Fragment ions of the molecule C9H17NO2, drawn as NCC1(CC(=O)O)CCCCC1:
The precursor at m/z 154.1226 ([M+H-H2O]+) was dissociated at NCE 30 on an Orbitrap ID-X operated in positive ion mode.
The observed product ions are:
55.0177(82) "C3H3O+"; 67.0540(32) "C5H7+"; 91.0540(25); 93.0697(14) "C7H9+"; 95.0853(28) "C7H11+"; 109.1011(16) "C8H13+"; 119.0854(28) "C9H11+"; 137.0960(54) "C9H13O+"; 154.1226(100) "C9H16NO+"
